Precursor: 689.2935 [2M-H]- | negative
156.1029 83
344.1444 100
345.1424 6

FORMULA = C18H23N3O2S
FRAGMENTS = 156.1029 C8H14NO2-
SMILES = CC1CC(C(=O)O)CC(C)N1Cc1csc(Nc2ccccc2)n1
INSTRUMENT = Bruker timsTOF Pro 2
COLLISION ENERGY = 40 eV
CCS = 261.6
